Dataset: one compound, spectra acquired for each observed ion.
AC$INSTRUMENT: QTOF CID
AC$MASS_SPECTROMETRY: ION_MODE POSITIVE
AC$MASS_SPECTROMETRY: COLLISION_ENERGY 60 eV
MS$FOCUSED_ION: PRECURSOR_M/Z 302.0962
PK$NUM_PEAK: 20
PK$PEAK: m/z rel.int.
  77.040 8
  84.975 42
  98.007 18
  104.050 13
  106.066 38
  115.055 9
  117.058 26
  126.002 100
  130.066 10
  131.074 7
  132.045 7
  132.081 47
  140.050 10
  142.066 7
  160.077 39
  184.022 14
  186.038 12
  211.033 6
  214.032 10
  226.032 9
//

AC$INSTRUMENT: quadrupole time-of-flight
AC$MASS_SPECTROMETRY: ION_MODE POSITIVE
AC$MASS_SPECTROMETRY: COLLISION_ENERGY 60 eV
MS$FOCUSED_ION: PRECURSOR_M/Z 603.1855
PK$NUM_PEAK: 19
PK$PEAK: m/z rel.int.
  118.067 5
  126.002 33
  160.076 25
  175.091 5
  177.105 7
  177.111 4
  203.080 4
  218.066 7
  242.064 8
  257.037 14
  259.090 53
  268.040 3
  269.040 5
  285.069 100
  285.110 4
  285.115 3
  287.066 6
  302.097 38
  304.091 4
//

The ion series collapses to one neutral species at 301.0889 from 302.0962 as [M+H]+, 301.0891 from 603.1855 as [2M+H]+.
- Anyone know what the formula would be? C15H15N3O2S
- Identify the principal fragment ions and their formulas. from the [M+H]+ precursor, 160.077 C10H10NO+; 132.081 C9H10N+; 126.002 C5H4NOS+; 117.058 C8H7N+; 106.066 C7H8N+
- Propose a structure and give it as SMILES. Cc1nscc1C(=O)N1CCCc2cc(C(N)=O)ccc21
- Name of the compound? 1-(3-methyl-1,2-thiazole-4-carbonyl)-1,2,3,4-tetrahydroquinoline-6-carboxamide
